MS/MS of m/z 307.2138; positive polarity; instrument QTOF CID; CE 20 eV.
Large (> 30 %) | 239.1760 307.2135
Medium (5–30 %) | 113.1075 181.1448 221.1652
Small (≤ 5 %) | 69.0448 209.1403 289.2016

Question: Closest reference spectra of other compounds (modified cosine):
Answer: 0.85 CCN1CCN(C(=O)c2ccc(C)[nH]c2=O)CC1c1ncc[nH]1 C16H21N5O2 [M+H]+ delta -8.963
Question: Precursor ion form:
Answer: [M+H]+
Question: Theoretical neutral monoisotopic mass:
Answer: 306.2056
Question: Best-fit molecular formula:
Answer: C16H26N4O2
Question: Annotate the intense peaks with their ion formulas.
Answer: 239.1760 C13H23N2O2+, 221.1652 C13H21N2O+, 181.1448 C9H17N4+, 113.1075 C6H13N2+
Question: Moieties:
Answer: amide; alcohol; tertiary amine; piperazine; imidazole
Question: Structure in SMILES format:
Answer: CCN1CCN(C(=O)C2(O)CCCCC2)CC1c1ncc[nH]1
Question: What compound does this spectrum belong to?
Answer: 1-[4-ethyl-3-(1H-imidazol-2-yl)piperazine-1-carbonyl]cyclohexan-1-ol
